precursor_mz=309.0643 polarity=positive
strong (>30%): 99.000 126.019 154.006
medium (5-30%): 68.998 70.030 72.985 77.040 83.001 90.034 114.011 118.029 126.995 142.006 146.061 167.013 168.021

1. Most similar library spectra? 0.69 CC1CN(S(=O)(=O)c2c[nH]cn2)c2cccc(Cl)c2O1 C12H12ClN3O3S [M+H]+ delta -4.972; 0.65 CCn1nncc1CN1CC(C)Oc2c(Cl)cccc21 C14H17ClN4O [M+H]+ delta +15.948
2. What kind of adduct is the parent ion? [M+H]+
3. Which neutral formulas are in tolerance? C14H13ClN2O4 (+2.1 ppm), C17H12ClF3 (-3.0 ppm), C10H19Cl2FO5 (-7.6 ppm), C9H19ClF2N2OS2 (-8.2 ppm); 78 CHNOPSFCl formulas within 10 ppm
4. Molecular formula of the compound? C14H13ClN2O4
5. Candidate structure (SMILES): COc1cc(C(=O)N2CC(C)Oc3c(Cl)cccc32)on1
6. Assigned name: 8-chloro-4-(3-methoxy-1,2-oxazole-5-carbonyl)-2-methyl-3,4-dihydro-2H-1,4-benzoxazine
7. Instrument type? Bruker timsTOF Pro 2
8. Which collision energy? 60 eV
9. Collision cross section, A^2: 167.2
